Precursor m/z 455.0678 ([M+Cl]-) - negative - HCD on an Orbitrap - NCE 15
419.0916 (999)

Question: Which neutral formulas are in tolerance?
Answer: C22H17ClN4O3 (-1.2 ppm), C15H14ClFN10O2 (+2.4 ppm), C14H23F3N2O5S2 (-3.9 ppm); 124 CHNOPSFCl formulas within 5 ppm
Question: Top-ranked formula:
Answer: C22H17ClN4O3
Question: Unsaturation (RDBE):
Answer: 16
Question: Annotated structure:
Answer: Cn1nc(CC(=O)Nc2ccc(Oc3ccncc3)c(Cl)c2)c2ccccc2c1=O
